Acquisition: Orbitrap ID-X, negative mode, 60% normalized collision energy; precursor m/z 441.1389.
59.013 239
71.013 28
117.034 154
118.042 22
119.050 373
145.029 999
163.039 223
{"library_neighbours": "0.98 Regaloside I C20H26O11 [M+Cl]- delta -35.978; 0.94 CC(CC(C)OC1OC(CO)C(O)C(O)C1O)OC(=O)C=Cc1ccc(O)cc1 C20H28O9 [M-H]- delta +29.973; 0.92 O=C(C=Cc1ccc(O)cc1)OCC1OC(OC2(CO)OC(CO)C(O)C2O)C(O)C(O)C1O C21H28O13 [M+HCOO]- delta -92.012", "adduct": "[M-H]-", "formula": "C20H26O11", "rdbe": "8", "smiles": "CC(=O)OCC(COC(=O)C=Cc1ccc(O)cc1)OC1OC(CO)C(O)C(O)C1O", "name": "Regaloside B", "main_family": "Liliaceae"}
